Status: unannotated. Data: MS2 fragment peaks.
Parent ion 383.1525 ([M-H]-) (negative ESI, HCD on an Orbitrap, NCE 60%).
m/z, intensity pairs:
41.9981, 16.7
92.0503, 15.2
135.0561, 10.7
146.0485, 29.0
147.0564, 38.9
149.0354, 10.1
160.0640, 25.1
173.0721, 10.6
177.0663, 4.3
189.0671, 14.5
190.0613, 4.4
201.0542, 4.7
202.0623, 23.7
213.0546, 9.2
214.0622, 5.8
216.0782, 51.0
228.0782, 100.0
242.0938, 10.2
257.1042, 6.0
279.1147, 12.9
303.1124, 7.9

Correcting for [M-H]-, the parent compound comes out at 383.1525 + 1.0073 = 384.1598 Da.
Accurate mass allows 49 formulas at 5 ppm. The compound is C20H21FN4O3 (0.0 ppm, 12 rings plus double bonds).
Top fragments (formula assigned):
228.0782 C12H10N3O2-, loss of C8H10FNO
216.0782 C11H10N3O2-, loss of C9H10FNO
160.0640 C9H8N2O-, loss of C11H12FN2O2
147.0564 C8H7N2O-, loss of C12H13FN2O2
146.0485 C8H6N2O-, loss of C12H14FN2O2
Assign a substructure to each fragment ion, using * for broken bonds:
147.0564 *c1ccc2[nH]c(=O)n(C)c2c1
146.0485 *c1ccc2[nH]c(=O)n(C)c2c1
The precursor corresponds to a C20H21FN4O3 species with structure COc1cc(F)ccc1N1CCN(C(=O)c2ccc3[nH]c(=O)n(C)c3c2)CC1.
Caveat: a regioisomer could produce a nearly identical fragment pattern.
